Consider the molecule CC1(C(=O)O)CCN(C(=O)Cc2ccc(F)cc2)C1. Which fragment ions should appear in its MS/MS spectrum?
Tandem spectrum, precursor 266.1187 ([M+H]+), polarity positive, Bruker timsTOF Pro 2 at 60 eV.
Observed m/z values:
m/z:
109.0455, 83.0296, 84.0813, 89.0394, 82.0654
abundance:
100, 25, 10, 2, 2
ion:
C7H6F+, -, C5H10N+, -, C5H8N+
